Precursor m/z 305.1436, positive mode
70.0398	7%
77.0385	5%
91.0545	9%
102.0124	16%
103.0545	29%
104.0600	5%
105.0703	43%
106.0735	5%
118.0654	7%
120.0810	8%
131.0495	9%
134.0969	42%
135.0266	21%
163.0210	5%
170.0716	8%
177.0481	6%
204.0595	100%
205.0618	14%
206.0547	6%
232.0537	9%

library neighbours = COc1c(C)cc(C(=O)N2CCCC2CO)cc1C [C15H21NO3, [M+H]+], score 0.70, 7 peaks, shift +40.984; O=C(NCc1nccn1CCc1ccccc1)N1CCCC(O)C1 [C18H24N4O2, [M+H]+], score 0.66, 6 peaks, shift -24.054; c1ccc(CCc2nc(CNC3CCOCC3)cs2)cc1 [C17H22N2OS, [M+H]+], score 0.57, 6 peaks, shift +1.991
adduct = [M+H]+
candidate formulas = C15H20N4OS (+1.8 ppm), C7H16F4N8O (-6.6 ppm), C16H21N2O2P (+7.4 ppm); 31 CHNOPSFCl formulas within 10 ppm
formula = C15H20N4OS
smiles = CNC(=O)C(Cc1ccccc1)Sc1nncn1C(C)C
name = N-methyl-3-phenyl-2-{[4-(propan-2-yl)-4H-1,2,4-triazol-3-yl]sulfanyl}propanamide
instrument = Bruker timsTOF Pro 2
collision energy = 40 eV
ccs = 167.9
